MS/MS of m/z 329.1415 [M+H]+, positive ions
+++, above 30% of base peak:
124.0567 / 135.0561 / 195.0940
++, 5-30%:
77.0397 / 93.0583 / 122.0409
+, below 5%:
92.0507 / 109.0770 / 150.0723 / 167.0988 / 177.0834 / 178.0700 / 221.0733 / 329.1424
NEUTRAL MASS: 328.1336
FORMULA: C17H17FN4O2
FRAGMENTS: 195.0940 C10H12FN2O+, 124.0567 C7H7FN+, 122.0409 C7H5FN+
SMILES: O=C(NCc1cccnc1)NC1CCN(c2ccccc2F)C1=O
INSTRUMENT: Bruker timsTOF Pro 2
COLLISION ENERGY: 20/40/60 eV combined
CCS: 171.8
